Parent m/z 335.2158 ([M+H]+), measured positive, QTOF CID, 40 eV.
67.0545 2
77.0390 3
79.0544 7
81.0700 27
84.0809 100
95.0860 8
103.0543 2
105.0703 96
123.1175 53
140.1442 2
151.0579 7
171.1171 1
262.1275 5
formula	C19H30N2OS
smiles	Cc1cccc(CSCC(=O)NC2CC(C)(C)NC(C)(C)C2)c1
